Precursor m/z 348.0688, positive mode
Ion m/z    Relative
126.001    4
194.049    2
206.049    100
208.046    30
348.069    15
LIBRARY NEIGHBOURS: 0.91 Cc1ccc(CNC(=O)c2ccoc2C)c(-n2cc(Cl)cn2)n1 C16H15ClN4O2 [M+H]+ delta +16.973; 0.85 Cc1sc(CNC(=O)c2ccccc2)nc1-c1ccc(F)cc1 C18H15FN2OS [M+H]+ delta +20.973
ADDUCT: [M+H]+
NEUTRAL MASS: 347.0608
FORMULA: C15H14ClN5OS
FRAGMENTS: 206.049 C10H9ClN3+, 126.001 C5H4NOS+
SMILES: Cc1ccc(CNC(=O)c2scnc2C)c(-n2cc(Cl)cn2)n1
NAME: N-{[2-(4-chloro-1H-pyrazol-1-yl)-6-methylpyridin-3-yl]methyl}-4-methyl-1,3-thiazole-5-carboxamide
INSTRUMENT: Bruker timsTOF Pro 2
COLLISION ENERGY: 20 eV
CCS: 180.6
